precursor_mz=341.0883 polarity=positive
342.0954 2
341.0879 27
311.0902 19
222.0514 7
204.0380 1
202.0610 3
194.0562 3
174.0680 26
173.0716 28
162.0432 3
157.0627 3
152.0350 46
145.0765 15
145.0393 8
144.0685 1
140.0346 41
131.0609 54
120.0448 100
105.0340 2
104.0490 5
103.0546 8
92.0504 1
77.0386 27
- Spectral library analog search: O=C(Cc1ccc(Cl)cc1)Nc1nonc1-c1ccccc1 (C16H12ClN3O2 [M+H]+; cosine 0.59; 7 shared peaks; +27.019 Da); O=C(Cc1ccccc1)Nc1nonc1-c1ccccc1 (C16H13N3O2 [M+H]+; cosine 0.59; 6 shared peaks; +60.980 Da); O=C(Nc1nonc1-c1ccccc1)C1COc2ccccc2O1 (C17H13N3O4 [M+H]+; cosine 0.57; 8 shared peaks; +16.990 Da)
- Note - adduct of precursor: [M+H]+
- Possible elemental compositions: C16H12N4O5 (+0.7 ppm), C19H17ClN2S (+2.7 ppm), C15H23Cl2FOS (-6.0 ppm), C10H20ClF3N2O3S (-7.4 ppm), C11H15ClF6N2O (+9.7 ppm); 100 CHNOPSFCl formulas within 10 ppm
- Identify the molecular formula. C16H12N4O5
- Groups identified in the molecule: amide; nitro; benzene ring
- SMILES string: N(C(=O)COc1ccc([N+](=O)[O-])cc1)c1nonc1-c1ccccc1
- Can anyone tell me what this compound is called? 2-(4-nitrophenoxy)-N-(4-phenyl-1,2,5-oxadiazol-3-yl)acetamide
- Instrument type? Bruker timsTOF Pro 2
- Which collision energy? 20 eV
- Collision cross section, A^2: 177.6
